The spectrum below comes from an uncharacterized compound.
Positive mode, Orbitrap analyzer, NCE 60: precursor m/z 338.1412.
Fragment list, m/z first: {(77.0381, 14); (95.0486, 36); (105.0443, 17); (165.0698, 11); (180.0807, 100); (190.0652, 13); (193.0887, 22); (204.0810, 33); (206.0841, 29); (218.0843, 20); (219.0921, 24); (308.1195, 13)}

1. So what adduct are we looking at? [M+H]+
2. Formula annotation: C21H15N5
3. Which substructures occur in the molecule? benzene ring; pyrazole
4. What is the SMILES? c1ccc(-c2nn(-c3ccccc3)cc2-n2nnc3ccccc32)cc1
